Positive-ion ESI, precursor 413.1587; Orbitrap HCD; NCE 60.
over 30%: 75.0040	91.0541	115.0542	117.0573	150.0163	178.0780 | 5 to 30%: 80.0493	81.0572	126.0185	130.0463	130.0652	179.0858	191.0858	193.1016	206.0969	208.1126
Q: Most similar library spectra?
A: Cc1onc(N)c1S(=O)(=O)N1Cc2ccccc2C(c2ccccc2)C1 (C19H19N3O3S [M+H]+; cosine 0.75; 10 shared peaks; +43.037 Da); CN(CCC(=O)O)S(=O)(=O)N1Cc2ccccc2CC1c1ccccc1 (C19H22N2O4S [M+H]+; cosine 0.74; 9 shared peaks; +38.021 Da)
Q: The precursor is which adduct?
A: [M+H]+
Q: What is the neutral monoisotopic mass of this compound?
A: 412.1511
Q: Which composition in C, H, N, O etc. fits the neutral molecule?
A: C22H19F3N4O
Q: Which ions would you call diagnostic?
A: 91.0541 = benzyl/tropylium
Q: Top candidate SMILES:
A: O=C(c1nnn(C2CC2)c1C(F)(F)F)N1Cc2ccccc2C(c2ccccc2)C1
